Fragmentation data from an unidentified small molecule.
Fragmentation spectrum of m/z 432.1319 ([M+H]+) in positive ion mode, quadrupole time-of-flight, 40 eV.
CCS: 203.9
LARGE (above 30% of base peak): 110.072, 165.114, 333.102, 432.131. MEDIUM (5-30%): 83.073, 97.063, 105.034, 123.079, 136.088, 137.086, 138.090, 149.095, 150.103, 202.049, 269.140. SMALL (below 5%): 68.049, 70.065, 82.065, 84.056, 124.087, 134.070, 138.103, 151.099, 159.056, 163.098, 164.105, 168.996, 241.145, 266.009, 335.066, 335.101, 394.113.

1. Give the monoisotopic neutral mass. 431.1239
2. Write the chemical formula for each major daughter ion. 333.102 C15H17N4O3S+; 165.114 C8H13N4+; 110.072 C5H8N3+
3. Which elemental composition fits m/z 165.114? C8H13N4+
4. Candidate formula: C17H20F3N5O3S
5. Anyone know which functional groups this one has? amide, sulfonamide, benzene ring, piperidine, trifluoromethyl
6. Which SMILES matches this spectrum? Cc1nc(C2CCCN(S(=O)(=O)c3ccc(C(=O)NCC(F)(F)F)cc3)C2)n[nH]1
